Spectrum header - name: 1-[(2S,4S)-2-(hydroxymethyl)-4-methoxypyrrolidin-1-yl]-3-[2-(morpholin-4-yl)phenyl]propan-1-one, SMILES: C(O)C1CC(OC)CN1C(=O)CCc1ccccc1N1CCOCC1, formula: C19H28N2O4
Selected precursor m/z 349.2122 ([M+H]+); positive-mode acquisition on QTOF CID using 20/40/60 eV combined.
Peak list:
| 349.2129 | 100 |
| 218.1179 | 46 |
| 176.1072 | 34 |
| 146.0967 | 15 |
| 144.0810 | 15 |
| 174.0917 | 14 |
| 118.0655 | 10 |
| 148.1124 | 8 |
| 331.2021 | 7 |
| 132.0810 | 7 |
| 190.1229 | 7 |
CCS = 179.4
